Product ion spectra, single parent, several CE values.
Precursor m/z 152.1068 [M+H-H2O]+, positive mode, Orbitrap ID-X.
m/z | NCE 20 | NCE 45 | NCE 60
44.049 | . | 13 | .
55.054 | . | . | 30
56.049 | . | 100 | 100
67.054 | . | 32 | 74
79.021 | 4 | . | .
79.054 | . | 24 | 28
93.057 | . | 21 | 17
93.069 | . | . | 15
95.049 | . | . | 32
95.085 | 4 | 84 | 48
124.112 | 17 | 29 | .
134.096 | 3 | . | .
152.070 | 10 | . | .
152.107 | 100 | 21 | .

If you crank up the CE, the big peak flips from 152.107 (C9H14NO+) to 56.049 (C3H6N+).
fragments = 124.112 C8H14N+; 95.085 C7H11+; 95.049 C6H7O+; 93.069 C7H9+; 93.057 C6H7N+; 79.054 C6H7+; 67.054 C5H7+; 56.049 C3H6N+
formula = C9H15NO2
smiles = O=C(O)C1C2CCCC1CNC2
